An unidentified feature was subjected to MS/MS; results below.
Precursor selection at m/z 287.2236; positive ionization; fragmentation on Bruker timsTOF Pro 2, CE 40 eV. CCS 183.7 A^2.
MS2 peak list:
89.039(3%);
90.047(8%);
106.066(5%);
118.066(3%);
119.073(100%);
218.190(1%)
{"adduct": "[M+H]+", "neutral_mass": "286.2157", "precursor_ion": "C17H27N4+", "fragments": "119.073 C8H9N+, 106.066 C7H8N+, 90.047 C7H6+", "formula": "C17H26N4", "rdbe": "7", "groups": "aniline nitrogen, benzene ring", "smiles": "CCC(CC)(CC)CNc1cccc(Cn2cncn2)c1", "name": "N-(2,2-diethylbutyl)-3-[(1H-1,2,4-triazol-1-yl)methyl]aniline"}
